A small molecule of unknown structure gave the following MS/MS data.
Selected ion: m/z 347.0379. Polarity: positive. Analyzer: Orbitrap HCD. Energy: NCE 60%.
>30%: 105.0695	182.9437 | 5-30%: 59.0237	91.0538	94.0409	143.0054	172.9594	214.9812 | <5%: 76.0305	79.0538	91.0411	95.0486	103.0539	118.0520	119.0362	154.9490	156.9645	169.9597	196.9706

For [M+H]+ the neutral molecule weighs 347.0379 - 1.0073 = 346.0306.
Elemental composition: C16H15BrN2O2, -3.1 ppm, RDBE 10.
Candidate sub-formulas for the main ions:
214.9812 C7H8BrN2O+, loss of C9H8O
182.9437 C7H4BrO+, loss of C9H12N2O
105.0695 C8H9+, loss of C8H7BrN2O2
91.0538 C7H7+, loss of C9H9BrN2O2; benzyl/tropylium
59.0237 CH3N2O+, loss of C15H13BrO
Substructure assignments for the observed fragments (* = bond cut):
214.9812 *NNC(=O)c1ccccc1Br
182.9437 *C(=O)c1ccccc1Br
105.0695 *CCc1ccccc1
91.0538 *Cc1ccccc1
Our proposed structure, O=C(CCc1ccccc1)NNC(=O)c1ccccc1Br, matches the formula C16H15BrN2O2.
